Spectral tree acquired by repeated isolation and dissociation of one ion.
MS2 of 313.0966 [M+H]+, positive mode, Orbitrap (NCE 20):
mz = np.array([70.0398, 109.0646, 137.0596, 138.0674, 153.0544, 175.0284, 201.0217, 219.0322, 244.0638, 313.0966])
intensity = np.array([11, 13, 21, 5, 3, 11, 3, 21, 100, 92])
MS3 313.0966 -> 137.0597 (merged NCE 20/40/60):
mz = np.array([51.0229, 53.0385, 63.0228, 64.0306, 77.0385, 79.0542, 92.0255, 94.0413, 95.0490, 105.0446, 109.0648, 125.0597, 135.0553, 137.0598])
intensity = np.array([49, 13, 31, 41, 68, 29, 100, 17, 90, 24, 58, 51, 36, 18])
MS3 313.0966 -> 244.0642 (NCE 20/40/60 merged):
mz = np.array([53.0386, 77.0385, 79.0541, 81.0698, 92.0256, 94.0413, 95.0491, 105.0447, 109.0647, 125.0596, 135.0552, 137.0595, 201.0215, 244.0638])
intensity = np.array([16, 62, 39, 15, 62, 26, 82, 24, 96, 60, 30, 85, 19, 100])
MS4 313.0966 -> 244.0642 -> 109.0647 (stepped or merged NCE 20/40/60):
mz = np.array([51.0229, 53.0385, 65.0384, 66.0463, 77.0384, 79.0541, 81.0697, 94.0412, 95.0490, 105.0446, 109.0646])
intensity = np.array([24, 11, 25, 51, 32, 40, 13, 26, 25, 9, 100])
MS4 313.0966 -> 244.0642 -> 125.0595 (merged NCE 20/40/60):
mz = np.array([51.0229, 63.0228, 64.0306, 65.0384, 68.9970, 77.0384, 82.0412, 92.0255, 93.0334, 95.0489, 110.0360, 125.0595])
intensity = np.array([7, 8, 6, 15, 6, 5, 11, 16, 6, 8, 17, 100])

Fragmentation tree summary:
C12H17N4O4S+ -(C4H8N4O2S)-> C8H9O2+
C12H17N4O4S+ -(C2H3N3)-> C10H14NO4S+ -(C3H5NO3S)-> C7H9O+
C12H17N4O4S+ -(C2H3N3)-> C10H14NO4S+ -(C3H5NO2S)-> C7H9O2+
Which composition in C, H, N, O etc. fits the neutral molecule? C12H16N4O4S. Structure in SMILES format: COc1ccc(S(=O)(=O)NCCn2cncn2)cc1OC.
